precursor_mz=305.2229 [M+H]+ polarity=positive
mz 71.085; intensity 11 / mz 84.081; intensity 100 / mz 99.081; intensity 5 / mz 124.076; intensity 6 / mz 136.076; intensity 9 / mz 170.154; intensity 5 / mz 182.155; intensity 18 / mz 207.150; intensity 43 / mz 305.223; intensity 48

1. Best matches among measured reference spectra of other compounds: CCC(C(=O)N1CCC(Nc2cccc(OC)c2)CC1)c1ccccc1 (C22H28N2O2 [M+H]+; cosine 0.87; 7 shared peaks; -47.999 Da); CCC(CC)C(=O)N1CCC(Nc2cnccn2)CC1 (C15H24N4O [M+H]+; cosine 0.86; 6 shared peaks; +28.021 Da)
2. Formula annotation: C18H28N2O2
3. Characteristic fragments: 84.081 = tetrahydropyridinium (piperidine type)
4. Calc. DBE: 6
5. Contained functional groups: amide, methoxy, aniline nitrogen, benzene ring, piperidine
6. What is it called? 2-ethyl-1-{4-[(3-methoxyphenyl)amino]piperidin-1-yl}butan-1-one
7. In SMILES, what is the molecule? CCC(CC)C(=O)N1CCC(Nc2cccc(OC)c2)CC1
8. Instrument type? Bruker timsTOF Pro 2
9. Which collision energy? 20 eV
10. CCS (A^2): 177.5
